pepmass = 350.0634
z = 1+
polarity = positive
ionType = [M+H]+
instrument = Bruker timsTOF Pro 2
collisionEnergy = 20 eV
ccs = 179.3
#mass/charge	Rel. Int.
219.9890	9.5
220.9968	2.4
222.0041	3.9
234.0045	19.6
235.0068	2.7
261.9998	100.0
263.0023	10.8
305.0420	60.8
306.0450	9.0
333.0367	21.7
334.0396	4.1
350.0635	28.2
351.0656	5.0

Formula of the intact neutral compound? C15H15N3O3S2
Neutral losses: H3N (ammonia) to 333.0367; CH3NO (formamide (or NH3 + CO)) to 305.0420
SMILES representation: Cc1nc2c(cc(OCC(=O)NC(C)C(N)=O)c3ccsc32)s1
